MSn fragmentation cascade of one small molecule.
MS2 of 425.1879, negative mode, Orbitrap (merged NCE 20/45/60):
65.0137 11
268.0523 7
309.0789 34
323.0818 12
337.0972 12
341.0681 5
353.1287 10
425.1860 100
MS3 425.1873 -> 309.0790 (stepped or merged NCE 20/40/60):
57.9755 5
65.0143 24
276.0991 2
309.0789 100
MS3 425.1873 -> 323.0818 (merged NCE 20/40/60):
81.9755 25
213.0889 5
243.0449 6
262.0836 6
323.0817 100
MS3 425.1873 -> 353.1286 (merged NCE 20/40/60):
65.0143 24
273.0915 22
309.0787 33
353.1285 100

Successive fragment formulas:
C20H25N8OS- -(C6H14O)-> C14H11N8S-
C20H25N8OS- -(C4H8O)-> C16H17N8S-
1. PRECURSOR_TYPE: [M-H]-
2. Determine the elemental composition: C20H26N8OS
3. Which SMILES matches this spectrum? n12cc(C)nc(Nc3cc(CN(CC)C(C)(C)CO)ns3)c1ncc2-c1cn[nH]c1
